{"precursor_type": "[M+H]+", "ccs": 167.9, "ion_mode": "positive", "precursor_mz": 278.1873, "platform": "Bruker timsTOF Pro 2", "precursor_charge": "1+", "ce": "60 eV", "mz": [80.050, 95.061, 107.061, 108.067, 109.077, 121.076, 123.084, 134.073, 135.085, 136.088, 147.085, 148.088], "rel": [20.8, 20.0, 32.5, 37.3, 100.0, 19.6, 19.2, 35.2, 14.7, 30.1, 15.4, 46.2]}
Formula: C15H23N3O2. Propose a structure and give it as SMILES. c1(C)cnc(C)c(N2CC(C)OC3(CCCOC3)C2)n1.
